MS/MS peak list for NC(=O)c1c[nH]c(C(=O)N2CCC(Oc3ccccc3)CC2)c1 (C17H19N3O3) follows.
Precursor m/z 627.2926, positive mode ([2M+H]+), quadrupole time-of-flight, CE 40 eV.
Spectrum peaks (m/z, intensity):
# Ion m/z | norm. int.
84.081 | 9
137.033 | 4
178.123 | 100
179.121 | 10
204.104 | 4
205.102 | 3
220.095 | 3
220.107 | 4
220.111 | 23
314.150 | 78
CCS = 253.4
